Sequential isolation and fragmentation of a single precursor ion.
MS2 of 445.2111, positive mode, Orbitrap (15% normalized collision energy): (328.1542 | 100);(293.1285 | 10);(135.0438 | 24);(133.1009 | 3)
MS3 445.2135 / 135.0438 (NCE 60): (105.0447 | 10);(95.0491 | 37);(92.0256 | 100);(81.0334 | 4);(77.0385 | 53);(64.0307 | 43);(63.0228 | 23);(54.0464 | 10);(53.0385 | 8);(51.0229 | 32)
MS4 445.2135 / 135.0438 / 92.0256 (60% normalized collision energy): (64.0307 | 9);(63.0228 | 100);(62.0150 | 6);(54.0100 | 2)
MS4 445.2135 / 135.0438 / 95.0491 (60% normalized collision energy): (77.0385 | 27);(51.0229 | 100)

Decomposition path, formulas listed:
C27H29N2O4+, minus C19H22N2O2 gives C8H7O2+, minus C2H3O gives C6H4O+
C27H29N2O4+, minus C19H22N2O2 gives C8H7O2+, minus C2O gives C6H7O+
Question: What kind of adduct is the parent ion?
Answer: [M+H]+
Question: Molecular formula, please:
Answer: C27H28N2O4
Question: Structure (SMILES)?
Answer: CCOc1ccc(C(CNC(=O)c2cccc(OC)c2)c2c[nH]c3ccccc23)cc1OC
